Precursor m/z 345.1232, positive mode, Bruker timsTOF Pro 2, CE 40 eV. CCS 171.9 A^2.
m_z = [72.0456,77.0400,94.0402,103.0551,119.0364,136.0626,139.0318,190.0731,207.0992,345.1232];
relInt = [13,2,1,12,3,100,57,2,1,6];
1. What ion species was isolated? [M+H]+
2. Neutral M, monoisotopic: 344.1152
3. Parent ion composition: C16H18ClN6O+
4. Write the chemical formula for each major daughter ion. 139.0318 C8H8Cl+; 136.0626 C5H6N5+; 103.0551 C8H7+; 72.0456 C3H6NO+
5. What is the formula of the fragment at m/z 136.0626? C5H6N5+
6. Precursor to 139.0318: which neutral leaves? C8H10N6O
7. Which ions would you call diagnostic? 136.0626 = protonated adenine
8. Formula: C16H17ClN6O
9. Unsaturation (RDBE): 11
10. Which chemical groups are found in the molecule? amide; aniline nitrogen; benzene ring; imidazole; pyrimidine; aryl chloride
11. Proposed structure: CC(NC(=O)CCn1cnc2c(N)ncnc21)c1cccc(Cl)c1
